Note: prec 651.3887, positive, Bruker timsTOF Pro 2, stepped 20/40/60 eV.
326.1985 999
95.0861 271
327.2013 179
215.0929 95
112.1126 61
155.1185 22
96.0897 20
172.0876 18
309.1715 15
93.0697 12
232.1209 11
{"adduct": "[2M+H]+", "neutral_mass": "325.1903", "formula": "C18H23N5O", "smiles": "CC(NC(=O)NC(C1CC1)C1CC1)c1cccc(-n2cncn2)c1"}
